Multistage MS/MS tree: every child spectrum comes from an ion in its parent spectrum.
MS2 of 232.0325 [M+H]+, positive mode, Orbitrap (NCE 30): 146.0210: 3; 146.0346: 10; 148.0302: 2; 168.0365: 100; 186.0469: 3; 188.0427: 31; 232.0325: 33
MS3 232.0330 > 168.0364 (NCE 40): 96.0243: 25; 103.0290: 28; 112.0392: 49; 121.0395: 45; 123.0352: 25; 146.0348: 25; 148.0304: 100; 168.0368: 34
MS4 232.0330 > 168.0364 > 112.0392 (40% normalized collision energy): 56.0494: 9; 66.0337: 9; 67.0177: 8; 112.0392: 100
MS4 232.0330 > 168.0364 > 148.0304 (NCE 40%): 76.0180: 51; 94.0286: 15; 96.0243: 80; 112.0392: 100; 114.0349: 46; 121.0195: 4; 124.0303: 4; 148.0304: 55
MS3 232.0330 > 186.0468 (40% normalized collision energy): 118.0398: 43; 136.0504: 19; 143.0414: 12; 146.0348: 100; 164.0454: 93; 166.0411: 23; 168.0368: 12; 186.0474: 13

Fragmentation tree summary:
C8H5F3N3O2+ -(CHFO2)-> C7H4F2N3+ -(FH)-> C7H3FN3+
formula	C8H4F3N3O2
smiles	c1ccc(C(F)(F)F)c2nnc(C(=O)O)n12
